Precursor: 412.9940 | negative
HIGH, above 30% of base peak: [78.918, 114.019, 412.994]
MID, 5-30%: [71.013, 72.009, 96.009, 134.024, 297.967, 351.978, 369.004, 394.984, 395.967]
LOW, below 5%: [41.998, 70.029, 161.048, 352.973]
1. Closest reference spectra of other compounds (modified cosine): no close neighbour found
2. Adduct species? [M-H]-
3. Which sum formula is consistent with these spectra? C16H13BrF2N2O4
4. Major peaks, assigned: 114.019 C4H4NO3-, 96.009 C4H2NO2-, 78.918 Br-
5. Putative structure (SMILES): c1cc(NC(=O)CC(N)C(=O)O)ccc1Oc1cc(F)c(F)cc1Br
6. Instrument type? Orbitrap ID-X
7. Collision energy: NCE 20/30/60 merged
